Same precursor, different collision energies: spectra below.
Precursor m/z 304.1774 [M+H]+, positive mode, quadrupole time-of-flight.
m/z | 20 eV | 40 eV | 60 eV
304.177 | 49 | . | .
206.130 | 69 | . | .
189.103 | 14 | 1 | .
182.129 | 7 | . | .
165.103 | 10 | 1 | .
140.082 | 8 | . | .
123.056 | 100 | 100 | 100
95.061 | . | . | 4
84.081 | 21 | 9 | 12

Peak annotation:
206.130 C11H16N3O+, 189.103 C11H13N2O+, 123.056 C6H7N2O+, 84.081 C5H10N+
What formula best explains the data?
C15H21N5O2
Output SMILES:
Cc1[nH]nc(C(=O)NC2CCCC2Oc2cnn(C)c2)c1C
Annotated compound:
4,5-dimethyl-N-[(1S,2R)-2-[(1-methyl-1H-pyrazol-4-yl)oxy]cyclopentyl]-1H-pyrazole-3-carboxamide
